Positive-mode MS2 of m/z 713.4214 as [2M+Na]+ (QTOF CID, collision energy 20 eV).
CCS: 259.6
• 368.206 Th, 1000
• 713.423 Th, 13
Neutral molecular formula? C18H27N5O2
What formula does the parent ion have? C36H54N10NaO4+
